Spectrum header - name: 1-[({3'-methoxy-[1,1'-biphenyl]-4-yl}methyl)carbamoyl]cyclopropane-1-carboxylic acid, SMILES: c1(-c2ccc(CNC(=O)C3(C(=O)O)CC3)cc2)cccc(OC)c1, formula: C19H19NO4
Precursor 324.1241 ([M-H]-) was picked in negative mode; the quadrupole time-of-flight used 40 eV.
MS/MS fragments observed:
strong (>30%): 183.0822 [C13H11O-] 196.0772 [C13H10NO-] 280.1350 [C18H18NO2-]
medium (5-30%): 168.0581 [C12H8O-] 182.0732 [C13H10O-] 194.0610 [C13H8NO-] 195.0821 [C14H11O-] 209.0845 223.0646 [C14H9NO2-] 238.0870 [C15H12NO2-] 250.0875 [C16H12NO2-] 264.1026 [C17H14NO2-]
CCS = 193.5
